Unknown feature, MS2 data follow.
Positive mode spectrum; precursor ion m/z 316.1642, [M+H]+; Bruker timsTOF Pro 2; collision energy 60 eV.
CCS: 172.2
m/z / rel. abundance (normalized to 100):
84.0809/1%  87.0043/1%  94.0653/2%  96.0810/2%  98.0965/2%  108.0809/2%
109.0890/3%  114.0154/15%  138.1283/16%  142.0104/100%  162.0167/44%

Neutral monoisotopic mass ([M+H]+): 316.1642 - 1.0073 = 315.1569 Da
Accurate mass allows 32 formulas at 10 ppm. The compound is C15H20F3N3O (+3.4 ppm, 6 rings plus double bonds).
Explaining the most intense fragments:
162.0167 C6H3F3NO+, loss of C9H18N2
142.0104 C6H2F2NO+, loss of C9H19FN2
138.1283 C9H16N+, loss of C6H5F3N2O
114.0154 C5H2F2N+, loss of C10H19FN2O
Fragment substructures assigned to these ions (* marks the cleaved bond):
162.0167 *C(=O)c1c[nH]c(C(F)(F)F)c1
138.1283 *CC1CCN(C2CC2)CC1
Hit: N-[(1-cyclopropylpiperidin-4-yl)methyl]-5-(trifluoromethyl)-1H-pyrrole-3-carboxamide, C15H20F3N3O, O=C(NCC1CCN(C2CC2)CC1)c1c[nH]c(C(F)(F)F)c1
